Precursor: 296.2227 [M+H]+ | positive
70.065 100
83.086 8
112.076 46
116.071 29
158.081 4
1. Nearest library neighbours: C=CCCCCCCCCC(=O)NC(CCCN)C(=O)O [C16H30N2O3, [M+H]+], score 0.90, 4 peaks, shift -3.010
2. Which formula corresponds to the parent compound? C17H29NO3
3. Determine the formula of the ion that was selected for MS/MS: C17H30NO3+
4. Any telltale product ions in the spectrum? 70.065 = pyrrolinium (proline/pyrrolidine immonium)
5. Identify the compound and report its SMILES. CC(=O)N1CCCC1C(=O)OC1CCC(C(C)(C)C)CC1
6. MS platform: Bruker timsTOF Pro 2
7. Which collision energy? 40 eV
8. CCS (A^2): 183.0
